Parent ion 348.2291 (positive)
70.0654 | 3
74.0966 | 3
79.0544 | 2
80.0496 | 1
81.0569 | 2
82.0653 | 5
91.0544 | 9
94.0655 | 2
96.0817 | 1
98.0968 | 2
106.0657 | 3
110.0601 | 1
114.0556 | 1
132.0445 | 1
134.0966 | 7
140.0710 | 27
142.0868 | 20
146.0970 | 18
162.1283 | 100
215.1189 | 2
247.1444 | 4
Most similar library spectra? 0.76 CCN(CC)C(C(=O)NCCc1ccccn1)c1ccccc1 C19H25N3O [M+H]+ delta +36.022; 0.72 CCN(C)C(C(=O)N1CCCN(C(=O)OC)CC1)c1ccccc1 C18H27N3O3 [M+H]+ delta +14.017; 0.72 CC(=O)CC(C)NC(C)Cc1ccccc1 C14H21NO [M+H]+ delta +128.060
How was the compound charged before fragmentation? [M+H]+
Formula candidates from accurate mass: C12H29N9OS (+0.7 ppm), C18H34ClNO3 (-2.6 ppm), C19H29N3O3 (+2.7 ppm), C24H29NO (-8.9 ppm); 20 CHNOPSFCl formulas within 10 ppm
Deduce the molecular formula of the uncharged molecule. C19H29N3O3
Compute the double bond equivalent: 7
Translate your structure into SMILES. C1CC(NC(=O)C(c2ccccc2)N(CC)CC)CCN1C(=O)OC
Instrument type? Bruker timsTOF Pro 2
Energy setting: 40 eV
Collision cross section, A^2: 189.0
